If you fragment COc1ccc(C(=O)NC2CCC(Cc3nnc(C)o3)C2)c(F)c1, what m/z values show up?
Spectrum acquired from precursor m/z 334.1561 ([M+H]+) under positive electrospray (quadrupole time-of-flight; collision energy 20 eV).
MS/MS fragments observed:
153.035 999 C8H6FO2+
165.103 152
208.109 42
209.073 70
334.157 575 C17H21FN3O3+
